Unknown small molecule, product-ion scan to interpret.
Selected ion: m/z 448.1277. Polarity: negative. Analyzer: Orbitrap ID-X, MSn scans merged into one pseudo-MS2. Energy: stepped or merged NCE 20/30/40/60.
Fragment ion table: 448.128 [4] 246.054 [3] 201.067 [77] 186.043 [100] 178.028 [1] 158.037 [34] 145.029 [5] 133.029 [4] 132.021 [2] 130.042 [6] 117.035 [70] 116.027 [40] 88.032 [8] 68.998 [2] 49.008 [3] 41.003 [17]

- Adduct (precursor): [M-H]-
- Suggest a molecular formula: C22H19F4N3O3
- Predicted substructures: amide, methoxy, benzene ring, trifluoromethyl, aryl fluoride
- Candidate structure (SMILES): COc1ccc(-c2ccc(=O)n(CCCC(=O)Nc3ccc(F)c(C(F)(F)F)c3)n2)cc1
